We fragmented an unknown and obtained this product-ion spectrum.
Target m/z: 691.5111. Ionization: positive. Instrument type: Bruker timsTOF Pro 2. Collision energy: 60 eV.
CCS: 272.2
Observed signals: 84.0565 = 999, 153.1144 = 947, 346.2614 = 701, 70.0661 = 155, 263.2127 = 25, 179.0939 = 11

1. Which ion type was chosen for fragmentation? [2M+H]+
2. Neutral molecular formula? C19H31N5O
3. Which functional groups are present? urea; pyrrolidine
4. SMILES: Cn1cnnc1C1CCCN1C(=O)NC1CCC2(CCCCC2)CC1
